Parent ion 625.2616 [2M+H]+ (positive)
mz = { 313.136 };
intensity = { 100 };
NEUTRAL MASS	312.1274
FORMULA	C18H17FN2O2
INSTRUMENT	Bruker timsTOF Pro 2
COLLISION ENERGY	20 eV
CCS	240.4
